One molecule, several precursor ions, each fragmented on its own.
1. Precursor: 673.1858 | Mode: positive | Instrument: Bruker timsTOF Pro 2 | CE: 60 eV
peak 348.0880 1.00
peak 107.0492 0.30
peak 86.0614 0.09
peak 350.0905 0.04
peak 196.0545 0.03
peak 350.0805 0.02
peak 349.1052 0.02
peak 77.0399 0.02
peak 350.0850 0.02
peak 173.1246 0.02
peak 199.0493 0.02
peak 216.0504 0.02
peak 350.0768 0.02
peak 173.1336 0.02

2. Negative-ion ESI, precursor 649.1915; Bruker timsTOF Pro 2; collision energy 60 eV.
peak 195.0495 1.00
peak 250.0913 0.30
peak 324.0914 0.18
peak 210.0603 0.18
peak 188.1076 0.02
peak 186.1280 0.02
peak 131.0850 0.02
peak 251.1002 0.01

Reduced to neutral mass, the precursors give 325.0983 from 673.1858 as [2M+Na]+; 325.0994 from 649.1915 as [2M-H]-.
FORMULA: C15H19NO5S
FRAGMENTS: from the [2M-H]- precursor, 324.0914 C15H18NO5S-, 250.0913 C13H16NO2S-, 210.0603 C10H12NO2S-, 195.0495 C10H11O2S-
SMILES: O=C(O)C1(NS(=O)(=O)c2ccc3c(c2)CCCC3)CCOC1
